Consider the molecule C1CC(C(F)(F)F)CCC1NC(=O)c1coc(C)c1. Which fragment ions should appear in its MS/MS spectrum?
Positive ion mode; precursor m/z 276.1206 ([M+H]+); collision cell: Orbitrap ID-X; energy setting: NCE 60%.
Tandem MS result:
+++ (above 30% of base peak) at m/z 83.049	55.054.
++ (5-30%) at m/z 109.028	111.060	109.044	44.013	91.054	53.038	131.066.
+ (below 5%) at m/z 67.054	65.019	140.052.
